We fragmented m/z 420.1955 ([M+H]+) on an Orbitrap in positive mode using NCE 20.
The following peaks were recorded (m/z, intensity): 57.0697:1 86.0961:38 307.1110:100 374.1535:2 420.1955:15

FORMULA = C21H29N3O4S
RDBE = 9
GROUPS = ester, amide, secondary amine, pyridine, thiophene
SMILES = CCOC(=O)c1sc2nc3c(cc2c1NC(=O)CNCC(C)C)COC(C)(C)C3
